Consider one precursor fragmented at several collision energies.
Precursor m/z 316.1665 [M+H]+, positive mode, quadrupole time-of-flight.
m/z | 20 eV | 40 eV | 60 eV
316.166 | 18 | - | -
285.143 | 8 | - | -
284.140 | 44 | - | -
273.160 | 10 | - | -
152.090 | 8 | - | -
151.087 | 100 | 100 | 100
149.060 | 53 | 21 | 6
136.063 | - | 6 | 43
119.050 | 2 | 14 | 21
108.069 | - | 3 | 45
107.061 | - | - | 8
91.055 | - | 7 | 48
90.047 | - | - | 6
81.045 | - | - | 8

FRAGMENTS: 284.140 C16H18N3O2+; 151.087 C8H11N2O+; 149.060 C9H9O2+; 136.063 C7H8N2O+; 119.050 C8H7O+; 108.069 C6H8N2+; 91.055 C7H7+
FORMULA: C17H21N3O3
SMILES: COC(=O)c1cccc(CNC(=O)c2cc(C(C)C)n(C)n2)c1
NAME: methyl 3-({[1-methyl-5-(propan-2-yl)-1H-pyrazol-3-yl]formamido}methyl)benzoate
